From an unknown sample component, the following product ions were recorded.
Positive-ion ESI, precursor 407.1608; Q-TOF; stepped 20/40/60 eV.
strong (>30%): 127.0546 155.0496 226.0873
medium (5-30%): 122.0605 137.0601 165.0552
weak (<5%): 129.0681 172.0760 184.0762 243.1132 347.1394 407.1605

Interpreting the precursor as [M+H]+ gives M = 407.1608 - 1.0073, i.e. 406.1535 Da.
Within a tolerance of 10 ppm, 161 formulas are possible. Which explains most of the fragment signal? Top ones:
C16H22N8O3S -0.1 ppm, 99%
C20H23FN2O6 -1.2 ppm, 99%
C14H24FN6O5P +1.3 ppm, 97%
C23H22N2O5 +1.6 ppm, 99%
C21H24F2N2O2S +2.1 ppm, 99%
Result: C23H22N2O5 (+1.6 ppm, RDBE 14). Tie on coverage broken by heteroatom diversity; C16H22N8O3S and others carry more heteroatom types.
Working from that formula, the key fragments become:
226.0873 C14H12NO2+, loss of C9H11NO3
155.0496 C11H7O+, loss of C12H16N2O4
137.0601 C8H9O2+, loss of C15H14N2O3
127.0546 C10H7+, loss of C13H16N2O5
122.0605 C7H8NO+, loss of C16H15NO4
Assign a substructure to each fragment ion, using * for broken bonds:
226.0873 *C(=O)CCNC(=O)c1ccc2ccccc2c1
155.0496 *C(=O)c1ccc2ccccc2c1
137.0601 *C(=O)C(*)c1ccc(O)cc1
127.0546 *c1ccc2ccccc2c1
Identified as COC(=O)C(NC(=O)CCNC(=O)c1ccc2ccccc2c1)c1ccc(O)cc1 (molecular formula C23H22N2O5).
